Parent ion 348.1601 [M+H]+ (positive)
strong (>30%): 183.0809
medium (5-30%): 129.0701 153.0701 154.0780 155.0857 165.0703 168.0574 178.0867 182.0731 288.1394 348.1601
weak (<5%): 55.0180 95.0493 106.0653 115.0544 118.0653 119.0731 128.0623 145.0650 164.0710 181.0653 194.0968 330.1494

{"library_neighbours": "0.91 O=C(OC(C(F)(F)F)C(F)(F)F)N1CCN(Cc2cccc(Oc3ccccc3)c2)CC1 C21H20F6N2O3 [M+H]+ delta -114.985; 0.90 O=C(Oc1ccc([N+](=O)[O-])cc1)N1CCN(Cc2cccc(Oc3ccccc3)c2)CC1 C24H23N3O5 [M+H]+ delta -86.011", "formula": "C22H21NO3", "neutral_losses": "C2H4O2 (acetic acid) to 288.1394", "class": "Benzene and substituted derivatives / Phenylmethylamines", "smiles": "O=C(O)CCc1ccc(NCc2cccc(Oc3ccccc3)c2)cc1", "instrument": "Orbitrap ID-X", "collision_energy": "merged NCE 15/20/60"}
